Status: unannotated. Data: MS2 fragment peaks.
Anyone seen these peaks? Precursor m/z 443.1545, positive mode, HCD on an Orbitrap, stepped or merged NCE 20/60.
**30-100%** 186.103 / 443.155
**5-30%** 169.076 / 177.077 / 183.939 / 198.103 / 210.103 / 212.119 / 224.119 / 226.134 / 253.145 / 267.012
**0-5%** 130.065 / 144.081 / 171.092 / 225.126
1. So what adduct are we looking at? [M+H]+
2. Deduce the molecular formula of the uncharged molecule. C22H23FN4O3S
3. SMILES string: COc1ccc(F)cc1S(=O)(=O)N1CCN(c2ccc(-c3ccccc3C)nn2)CC1
